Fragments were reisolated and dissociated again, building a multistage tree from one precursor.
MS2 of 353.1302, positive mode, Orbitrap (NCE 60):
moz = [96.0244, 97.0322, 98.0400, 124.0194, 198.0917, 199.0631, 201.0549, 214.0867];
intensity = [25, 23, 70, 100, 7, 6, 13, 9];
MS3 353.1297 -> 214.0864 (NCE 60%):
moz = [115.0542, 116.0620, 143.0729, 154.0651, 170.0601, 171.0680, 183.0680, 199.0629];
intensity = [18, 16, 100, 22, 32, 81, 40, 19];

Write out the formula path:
C20H18FN2O3+ -(C7H6FNO)-> C13H12NO2+
1. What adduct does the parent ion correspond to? [M+H]+
2. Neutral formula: C20H17FN2O3
3. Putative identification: Synta66
4. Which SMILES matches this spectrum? c1(OC)ccc(OC)cc1-c1ccc(NC(=O)c2ccncc2F)cc1
